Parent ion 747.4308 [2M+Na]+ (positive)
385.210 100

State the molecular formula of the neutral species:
C20H30N2O4
Precursor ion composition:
C40H60N4NaO8+
Instrument:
Bruker timsTOF Pro 2
CE:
stepped 20/40/60 eV
Collision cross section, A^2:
292.3
